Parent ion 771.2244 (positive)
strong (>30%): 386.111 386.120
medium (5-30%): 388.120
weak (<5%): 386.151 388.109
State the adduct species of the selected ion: [2M+H]+. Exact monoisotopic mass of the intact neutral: 385.1096. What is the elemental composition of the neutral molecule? C19H19N3O4S. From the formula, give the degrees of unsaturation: 12. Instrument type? Bruker timsTOF Pro 2. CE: 20 eV.
